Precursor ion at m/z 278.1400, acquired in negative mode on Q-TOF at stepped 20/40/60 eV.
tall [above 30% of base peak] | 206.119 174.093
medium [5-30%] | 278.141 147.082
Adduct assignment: [M-H]-
Precursor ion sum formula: C15H20NO4-
Write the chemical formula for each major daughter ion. 206.119 C12H16NO2-; 174.093 C11H12NO-; 147.082 C10H11O-
Neutral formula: C15H21NO4
Determine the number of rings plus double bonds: 6
What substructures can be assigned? carboxylic acid; amide; methoxy; benzene ring
Structure, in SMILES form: COCCN(CCC(=O)O)C(=O)c1cc(C)cc(C)c1
